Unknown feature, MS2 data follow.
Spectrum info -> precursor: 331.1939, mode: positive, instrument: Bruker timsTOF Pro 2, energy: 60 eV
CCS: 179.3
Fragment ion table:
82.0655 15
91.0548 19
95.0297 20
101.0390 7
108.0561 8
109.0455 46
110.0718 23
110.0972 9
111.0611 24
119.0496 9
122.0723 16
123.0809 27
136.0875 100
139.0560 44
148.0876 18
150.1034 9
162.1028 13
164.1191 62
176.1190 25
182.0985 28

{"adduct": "[M+H]+", "neutral_mass": "330.1856", "precursor_ion": "C18H24FN4O+", "fragments": "182.0985 C10H13FNO+, 139.0560 C8H8FO+, 123.0809 C8H11O+, 111.0611 C7H8F+, 110.0718 C5H8N3+, 109.0455 C7H6F+, 95.0297 C6H4F+, 82.0655 C5H8N+", "diagnostic_ions": "109.0455 = fluorobenzyl", "formula": "C18H23FN4O", "rdbe": "9", "groups": "tertiary amine, benzene ring, piperidine, aryl fluoride", "smiles": "Fc1cccc(OCCN2CCCC(c3nnc4n3CCC4)C2)c1"}
